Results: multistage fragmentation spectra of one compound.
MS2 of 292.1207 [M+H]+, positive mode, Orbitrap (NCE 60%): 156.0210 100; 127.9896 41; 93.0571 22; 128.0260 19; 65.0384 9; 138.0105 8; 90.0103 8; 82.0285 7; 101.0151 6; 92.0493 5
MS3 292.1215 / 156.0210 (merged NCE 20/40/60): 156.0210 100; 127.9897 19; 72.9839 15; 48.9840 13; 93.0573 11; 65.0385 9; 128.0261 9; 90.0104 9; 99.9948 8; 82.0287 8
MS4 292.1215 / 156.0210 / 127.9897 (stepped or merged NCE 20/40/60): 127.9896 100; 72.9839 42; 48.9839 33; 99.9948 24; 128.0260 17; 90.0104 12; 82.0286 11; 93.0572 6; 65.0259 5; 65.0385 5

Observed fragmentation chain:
C15H19ClN3O+, minus C8H12N2 gives C7H7ClNO+, minus C2H4 gives C5H3ClNO+
What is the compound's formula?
C15H18ClN3O
What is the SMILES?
CCn1cc(Cl)cc1C(=O)NCC(N)c1ccccc1
